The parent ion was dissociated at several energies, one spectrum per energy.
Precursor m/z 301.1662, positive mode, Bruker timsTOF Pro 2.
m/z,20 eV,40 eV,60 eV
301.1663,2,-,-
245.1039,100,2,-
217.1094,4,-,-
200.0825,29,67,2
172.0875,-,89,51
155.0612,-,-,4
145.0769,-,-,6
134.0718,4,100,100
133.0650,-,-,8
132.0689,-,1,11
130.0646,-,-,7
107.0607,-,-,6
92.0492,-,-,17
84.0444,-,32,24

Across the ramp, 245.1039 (C12H13N4O2+) is the base peak at the low end and 134.0718 (C7H8N3+) at the high end.
Adduct	[M+H]+
Fragments	245.1039 C12H13N4O2+; 200.0825 C11H10N3O+; 172.0875 C10H10N3+; 134.0718 C7H8N3+; 84.0444 C4H6NO+
Formula	C16H20N4O2
Name	N-(1-tert-butyl-1H-1,3-benzodiazol-2-yl)-5-oxopyrrolidine-2-carboxamide
Smiles	C1CC(=O)NC1C(=O)Nc1nc2ccccc2n1C(C)(C)C
